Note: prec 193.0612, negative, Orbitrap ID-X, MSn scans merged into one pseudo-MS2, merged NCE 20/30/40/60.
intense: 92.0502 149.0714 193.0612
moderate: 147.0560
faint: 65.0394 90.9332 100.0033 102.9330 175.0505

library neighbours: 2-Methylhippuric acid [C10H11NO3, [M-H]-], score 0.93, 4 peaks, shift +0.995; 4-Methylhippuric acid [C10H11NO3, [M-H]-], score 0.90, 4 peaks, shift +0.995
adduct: [M-H]-
candidate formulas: C7H12F2N2S (-2.3 ppm), C9H10N2O3 (-3.4 ppm)
formula: C9H10N2O3
precursor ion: C9H9N2O3-
np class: Amino acids and Peptides; Small peptides; Aminoacids
smiles: Nc1ccc(C(=O)NCC(=O)O)cc1
name: 4-Aminohippuric acid
reported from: Daphnia magna
